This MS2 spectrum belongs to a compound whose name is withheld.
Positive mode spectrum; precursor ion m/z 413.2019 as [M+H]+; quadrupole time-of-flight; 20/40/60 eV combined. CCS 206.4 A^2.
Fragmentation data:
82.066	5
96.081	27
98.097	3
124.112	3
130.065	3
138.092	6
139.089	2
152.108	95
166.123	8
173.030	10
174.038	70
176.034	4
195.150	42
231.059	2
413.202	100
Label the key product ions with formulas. 195.150 C11H19N2O+; 174.038 C10H8NS+; 152.108 C9H14NO+. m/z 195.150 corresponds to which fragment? C11H19N2O+. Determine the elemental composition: C22H28N4O2S. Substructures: amide, lactam, tertiary amine, benzene ring, piperidine, thiazole. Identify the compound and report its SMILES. O=C(CN1CCC(N2CCCCC2=O)CC1)NC(c1ccccc1)c1nccs1.
